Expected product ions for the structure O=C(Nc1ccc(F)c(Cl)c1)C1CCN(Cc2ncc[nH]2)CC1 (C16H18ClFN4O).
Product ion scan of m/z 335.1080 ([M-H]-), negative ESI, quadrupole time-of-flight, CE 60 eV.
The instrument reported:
144.002(100) "C6H4ClFN-"
199.088(13) "C12H11N2O-"
255.068(10)
CCS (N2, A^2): 177.1
